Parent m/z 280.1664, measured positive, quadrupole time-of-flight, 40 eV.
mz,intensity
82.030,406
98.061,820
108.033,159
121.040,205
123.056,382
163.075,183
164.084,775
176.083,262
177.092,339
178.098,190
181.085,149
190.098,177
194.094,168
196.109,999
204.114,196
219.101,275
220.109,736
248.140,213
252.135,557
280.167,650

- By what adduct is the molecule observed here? [M+H-H2O]+
- Monoisotopic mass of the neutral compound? 297.1689
- Elemental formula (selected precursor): C14H22N3O3+
- Annotate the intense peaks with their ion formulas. 252.135 C12H18N3O3+, 220.109 C11H14N3O2+, 196.109 C9H14N3O2+, 176.083 C9H10N3O+, 164.084 C8H10N3O+, 123.056 C6H7N2O+, 98.061 C5H8NO+, 82.030 C4H4NO+
- Composition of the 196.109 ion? C9H14N3O2+
- What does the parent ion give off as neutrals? C2H4 (ethylene) to 252.135
- what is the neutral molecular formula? C14H23N3O4
- Total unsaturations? 5
- Which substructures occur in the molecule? lactam, methoxy, urea
- Proposed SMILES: C1OCC(NC(=O)NCC2CC(=O)N(C3CC3)C2)C1OC
